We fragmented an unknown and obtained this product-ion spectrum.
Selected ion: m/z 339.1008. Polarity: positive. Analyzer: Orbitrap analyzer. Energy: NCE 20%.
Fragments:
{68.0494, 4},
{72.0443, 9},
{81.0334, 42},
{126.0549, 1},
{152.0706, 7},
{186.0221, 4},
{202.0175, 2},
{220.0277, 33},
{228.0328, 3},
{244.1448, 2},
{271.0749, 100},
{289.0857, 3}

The [M+H]+ assignment implies a neutral mass of 339.1008 - 1.0073 = 338.0935 Da.
49 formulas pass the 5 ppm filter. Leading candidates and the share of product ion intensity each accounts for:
C15H18N2O5S -0.4 ppm, 99%
C17H15N4O2P +0.8 ppm, 99%
C13H12F2N6O3 -1.1 ppm, 99%
C8H13ClF2N10O +1.4 ppm, 99%
C16H11FN6O2 +2.3 ppm, 99%
Coverage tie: C15H18N2O5S and C17H15N4O2P. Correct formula C15H18N2O5S, mass error -0.4 ppm, RDBE 8.
Annotated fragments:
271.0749 C11H15N2O4S+, loss of C4H4O
186.0221 C7H8NO3S+, loss of C8H11NO2
81.0334 C5H5O+, loss of C10H14N2O4S
72.0443 C3H6NO+, loss of C12H13NO4S
68.0494 C4H6N+, loss of C11H13NO5S
Substructure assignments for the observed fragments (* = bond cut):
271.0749 *CN(C1CC1)S(=O)(=O)c1ccc(C(=O)N(C)C)o1
186.0221 *c1ccc(S(=O)(=O)N(*)C2CC2)o1
81.0334 *Cc1ccco1
72.0443 *C(=O)N(C)C
Structure: c1(S(=O)(=O)N(Cc2ccco2)C2CC2)ccc(C(=O)N(C)C)o1 (C15H18N2O5S).
